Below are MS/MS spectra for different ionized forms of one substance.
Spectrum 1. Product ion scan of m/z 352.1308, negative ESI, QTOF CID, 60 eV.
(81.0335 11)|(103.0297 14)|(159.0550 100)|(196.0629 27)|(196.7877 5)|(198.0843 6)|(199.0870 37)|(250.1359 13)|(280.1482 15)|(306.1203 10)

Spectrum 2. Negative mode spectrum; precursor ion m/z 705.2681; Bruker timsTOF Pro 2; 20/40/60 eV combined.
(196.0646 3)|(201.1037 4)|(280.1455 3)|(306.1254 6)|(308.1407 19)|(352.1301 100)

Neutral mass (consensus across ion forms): 353.1381 from 352.1308 as [M-H]-; 353.1377 from 705.2681 as [2M-H]-
Deduce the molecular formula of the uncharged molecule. C19H19N3O4. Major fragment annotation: from the [M-H]- precursor, 280.1482 C17H18N3O-; 250.1359 C16H16N3-; 199.0870 C12H11N2O-; 159.0550 C9H7N2O-; 103.0297 C6H3N2-. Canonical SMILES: O=C(Nc1cccc(C(=O)N2CCCCC2C(=O)O)c1)c1ccccn1.
